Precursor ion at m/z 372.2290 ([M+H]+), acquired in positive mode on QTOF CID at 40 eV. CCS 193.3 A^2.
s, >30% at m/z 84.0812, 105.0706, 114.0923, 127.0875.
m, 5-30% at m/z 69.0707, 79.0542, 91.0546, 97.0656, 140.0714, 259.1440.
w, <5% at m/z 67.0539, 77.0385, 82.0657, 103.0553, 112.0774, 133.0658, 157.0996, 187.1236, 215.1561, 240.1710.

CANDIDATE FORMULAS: C18H30FN3O4 (-0.8 ppm), C21H29N3O3 (+2.2 ppm), C19H26FN7 (-4.4 ppm), C21H32ClF2N (+7.0 ppm), C16H27F2N7O (-7.5 ppm); 43 CHNOPSFCl formulas within 10 ppm
FORMULA: C21H29N3O3
FRAGMENTS: 127.0875 C6H11N2O+, 114.0923 C6H12NO+, 105.0706 C8H9+, 97.0656 C6H9O+, 84.0812 C5H10N+
DIAGNOSTIC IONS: 91.0546 = benzyl/tropylium, 84.0812 = tetrahydropyridinium (piperidine type)
SMILES: O=C(CCc1ccccc1)N1CCC(NC(=O)N2CCC3(COC3)C2)CC1
NAME: N-[1-(3-phenylpropanoyl)piperidin-4-yl]-2-oxa-6-azaspiro[3.4]octane-6-carboxamide
